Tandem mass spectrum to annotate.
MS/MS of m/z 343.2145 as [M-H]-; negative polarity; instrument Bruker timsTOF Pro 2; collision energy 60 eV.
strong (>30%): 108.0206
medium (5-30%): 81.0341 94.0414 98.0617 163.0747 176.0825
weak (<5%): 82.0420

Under [M-H]-, neutral M equals 343.2145 + 1.0073 = 344.2218 Da.
Accurate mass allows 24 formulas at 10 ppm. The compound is C19H28N4O2 (+1.6 ppm, 8 rings plus double bonds).
With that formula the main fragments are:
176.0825 C9H10N3O-, loss of C10H17NO
108.0206 C4H2N3O-, loss of C15H25NO
98.0617 C5H8NO-, loss of C14H19N3O
94.0414 C4H4N3-, loss of C15H23NO2
82.0420 C3H4N3-, loss of C16H23NO2
81.0341 C5H5O-, loss of C14H22N4O
Observed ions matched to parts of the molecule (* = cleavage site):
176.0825 *Cn1cc(NC(=O)C2CC2C)cn1
108.0206 *C(=O)Nc1cnn(*)c1
98.0617 *NC(=O)C1CC1C
94.0414 *Cn1cc(N*)cn1
The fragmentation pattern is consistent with C(=O)(C1CC1C)N1CCCCC1Cn1cc(NC(=O)C2CC2C)cn1, formula C19H28N4O2.
